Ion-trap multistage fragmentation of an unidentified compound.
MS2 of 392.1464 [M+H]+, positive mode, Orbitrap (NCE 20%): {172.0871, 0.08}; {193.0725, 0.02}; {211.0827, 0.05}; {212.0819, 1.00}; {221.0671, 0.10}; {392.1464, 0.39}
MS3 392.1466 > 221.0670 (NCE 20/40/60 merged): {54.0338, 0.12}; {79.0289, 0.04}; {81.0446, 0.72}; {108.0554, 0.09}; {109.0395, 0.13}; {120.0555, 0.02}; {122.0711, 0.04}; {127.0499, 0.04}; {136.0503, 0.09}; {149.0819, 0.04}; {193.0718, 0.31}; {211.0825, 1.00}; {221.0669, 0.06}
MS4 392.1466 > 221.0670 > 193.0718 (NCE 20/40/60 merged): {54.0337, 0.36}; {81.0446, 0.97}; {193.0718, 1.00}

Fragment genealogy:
C19H18N7O3+ -(C10H9N3)-> C9H9N4O3+ -(CO)-> C8H9N4O2+
formula	C19H17N7O3
smiles	Cn1c(=O)c2c(ncn2CC(=O)Nc2ccc(-c3ccccc3)nn2)n(C)c1=O
